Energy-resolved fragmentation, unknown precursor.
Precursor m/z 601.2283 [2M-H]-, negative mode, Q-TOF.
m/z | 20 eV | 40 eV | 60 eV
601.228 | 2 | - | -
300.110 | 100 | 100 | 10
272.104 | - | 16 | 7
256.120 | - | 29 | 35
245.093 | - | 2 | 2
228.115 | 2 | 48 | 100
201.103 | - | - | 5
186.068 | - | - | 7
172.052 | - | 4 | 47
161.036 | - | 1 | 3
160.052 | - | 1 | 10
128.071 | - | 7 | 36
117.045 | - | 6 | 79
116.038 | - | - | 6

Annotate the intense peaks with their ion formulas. 300.110 C14H14N5O3-; 256.120 C13H14N5O-; 128.071 C6H10NO2-
Predicted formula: C14H15N5O3
What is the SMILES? O=C(O)C1CCCN(C(=O)c2ccc(-n3cnnn3)cc2)C1
